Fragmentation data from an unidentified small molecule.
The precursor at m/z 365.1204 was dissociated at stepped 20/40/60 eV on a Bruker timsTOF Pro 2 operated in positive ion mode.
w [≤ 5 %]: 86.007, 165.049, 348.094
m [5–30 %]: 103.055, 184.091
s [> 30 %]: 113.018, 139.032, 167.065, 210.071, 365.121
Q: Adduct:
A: [M+H]+
Q: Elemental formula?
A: C17H21ClN4OS
Q: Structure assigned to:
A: 3-[(4-chloro-3-methylphenyl)methyl]-1-[1-(1,3-thiazol-2-yl)piperidin-4-yl]urea
Q: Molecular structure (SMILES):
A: c1(Cl)ccc(CNC(=O)NC2CCN(c3nccs3)CC2)cc1C
